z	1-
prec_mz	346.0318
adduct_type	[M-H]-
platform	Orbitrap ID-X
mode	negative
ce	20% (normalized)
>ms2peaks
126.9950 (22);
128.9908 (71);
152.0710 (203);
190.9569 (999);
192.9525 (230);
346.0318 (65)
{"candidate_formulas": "C10H5F4N7O3 (+0.2 ppm), C14H15ClFNO4S (-1.0 ppm), C7H14F5N3O3S2 (-1.7 ppm); 60 CHNOPSFCl formulas within 5 ppm", "formula": "C14H15ClFNO4S", "fragments": "152.0710 C8H10NO2-, 128.9908 C6H3ClF-", "smiles": "O=C(O)C1C2CCCC2CN1S(=O)(=O)c1cccc(Cl)c1F"}
